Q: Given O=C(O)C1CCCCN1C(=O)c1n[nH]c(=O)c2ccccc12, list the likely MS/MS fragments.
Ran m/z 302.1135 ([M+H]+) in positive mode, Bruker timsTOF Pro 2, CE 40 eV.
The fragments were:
145.0403(1.00); 173.0352(0.42); 84.0809(0.31); 117.0451(0.20); 90.0340(0.17); 256.1090(0.09); 130.0863(0.02).
CCS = 164.8
